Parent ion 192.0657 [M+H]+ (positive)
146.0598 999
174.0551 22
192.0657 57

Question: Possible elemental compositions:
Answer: C10H9NO3 (+0.9 ppm), C8H11F2NS (+2.1 ppm)
Question: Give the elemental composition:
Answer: C10H9NO3
Question: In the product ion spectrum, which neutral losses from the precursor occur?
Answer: CH2O2 (formic acid (or H2O + CO)) to 146.0598
Question: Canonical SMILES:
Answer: O=C(O)CN1Cc2ccccc2C1=O
Question: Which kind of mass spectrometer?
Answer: Orbitrap ID-X
Question: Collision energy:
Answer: NCE 20
